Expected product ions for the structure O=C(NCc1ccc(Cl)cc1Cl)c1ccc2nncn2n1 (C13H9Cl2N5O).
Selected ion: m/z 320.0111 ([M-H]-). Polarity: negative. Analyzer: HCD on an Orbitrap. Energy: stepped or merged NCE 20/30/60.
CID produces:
50.0030 ... 6
64.0186 ... 4
91.0295 ... 5
92.0247 ... 9
119.0358 ... 100 [C5H3N4-]
149.0463 ... 4 [C6H5N4O-]
320.0109 ... 10 [C13H8Cl2N5O-]
